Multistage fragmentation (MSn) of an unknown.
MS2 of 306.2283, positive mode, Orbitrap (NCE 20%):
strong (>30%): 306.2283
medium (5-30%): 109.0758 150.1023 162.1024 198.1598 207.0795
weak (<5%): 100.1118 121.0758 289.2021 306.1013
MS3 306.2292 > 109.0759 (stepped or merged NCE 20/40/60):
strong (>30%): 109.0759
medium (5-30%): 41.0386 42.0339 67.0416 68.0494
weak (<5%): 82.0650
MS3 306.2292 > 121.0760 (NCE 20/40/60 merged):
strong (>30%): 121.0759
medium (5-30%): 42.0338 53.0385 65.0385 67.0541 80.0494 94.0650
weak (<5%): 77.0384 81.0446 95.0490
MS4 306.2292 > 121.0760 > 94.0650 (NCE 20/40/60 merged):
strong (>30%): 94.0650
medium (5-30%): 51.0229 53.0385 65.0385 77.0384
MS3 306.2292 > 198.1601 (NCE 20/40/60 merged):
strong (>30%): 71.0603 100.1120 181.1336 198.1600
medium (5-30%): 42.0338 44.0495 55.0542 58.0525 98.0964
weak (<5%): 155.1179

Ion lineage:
C16H28N5O+ -(C10H19N3O)-> C6H9N2+
C16H28N5O+ -(C9H19N3O)-> C7H9N2+ -(CHN)-> C6H8N+
C16H28N5O+ -(C6H8N2)-> C10H20N3O+
Adduct: [M+H]+
Formula: C16H27N5O
Smiles: Cn1cncc1C1CN(CC(=O)N2CCCCCC2)CC1N
